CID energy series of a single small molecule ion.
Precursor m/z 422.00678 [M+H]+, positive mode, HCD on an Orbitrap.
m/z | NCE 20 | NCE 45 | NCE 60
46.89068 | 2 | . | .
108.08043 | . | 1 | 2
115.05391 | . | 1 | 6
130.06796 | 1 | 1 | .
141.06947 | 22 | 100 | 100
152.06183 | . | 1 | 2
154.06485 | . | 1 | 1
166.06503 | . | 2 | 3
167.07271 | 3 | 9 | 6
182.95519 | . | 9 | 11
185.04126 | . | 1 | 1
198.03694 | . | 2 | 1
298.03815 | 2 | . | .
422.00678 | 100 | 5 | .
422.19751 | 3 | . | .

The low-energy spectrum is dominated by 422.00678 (C19H13BrN5S+), the high-energy spectrum by 141.06947 (C11H9+).
formula: C19H12BrN5S
smiles: Brc1cncc(-c2nnc3sc(Cc4cccc5ccccc45)nn23)c1
